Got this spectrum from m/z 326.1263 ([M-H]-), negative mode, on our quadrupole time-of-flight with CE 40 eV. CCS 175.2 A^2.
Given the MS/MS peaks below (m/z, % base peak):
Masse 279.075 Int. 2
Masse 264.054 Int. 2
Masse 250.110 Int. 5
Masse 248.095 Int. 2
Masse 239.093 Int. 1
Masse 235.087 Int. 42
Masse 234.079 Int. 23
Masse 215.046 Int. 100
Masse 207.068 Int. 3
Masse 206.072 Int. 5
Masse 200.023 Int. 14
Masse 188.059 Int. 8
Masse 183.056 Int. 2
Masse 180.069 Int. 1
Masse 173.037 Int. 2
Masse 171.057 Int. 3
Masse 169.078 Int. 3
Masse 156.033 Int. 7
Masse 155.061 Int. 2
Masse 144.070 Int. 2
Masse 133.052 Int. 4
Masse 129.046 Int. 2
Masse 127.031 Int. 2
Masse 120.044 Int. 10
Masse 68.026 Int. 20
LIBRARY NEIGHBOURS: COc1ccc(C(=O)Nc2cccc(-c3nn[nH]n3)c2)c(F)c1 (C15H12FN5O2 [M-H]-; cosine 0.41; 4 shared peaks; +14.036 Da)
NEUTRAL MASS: 327.1331
CANDIDATE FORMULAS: C16H17N5O3 (+1.3 ppm), C8H18F5N5O3 (+1.8 ppm), C16H25NO2S2 (+2.8 ppm), C12H25NO7S (-4.9 ppm), C15H21NO7 (+5.4 ppm); 41 CHNOPSFCl formulas within 10 ppm
FORMULA: C16H17N5O3
FRAGMENTS: 234.079 C13H8N5-, 215.046 C11H7N2O3-, 68.026 C2H2N3-
SMILES: COC(=O)c1c(NC(=O)C(C)n2cncn2)c2ccccc2n1C
NAME: methyl 1-methyl-3-[2-(1H-1,2,4-triazol-1-yl)propanamido]-1H-indole-2-carboxylate
